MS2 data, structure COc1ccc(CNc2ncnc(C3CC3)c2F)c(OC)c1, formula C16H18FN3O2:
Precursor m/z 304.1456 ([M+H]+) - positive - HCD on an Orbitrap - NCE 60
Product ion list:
strong (>30%): 121.0644 [C8H9O+] 151.0751 [C9H11O2+]
medium (5-30%): 91.0538 [C7H7+] 95.0487 [C6H7O+] 139.0750 [C8H11O2+] 149.0709
weak (<5%): 77.0382 [C6H5+] 105.0443 [C6H5N2+]
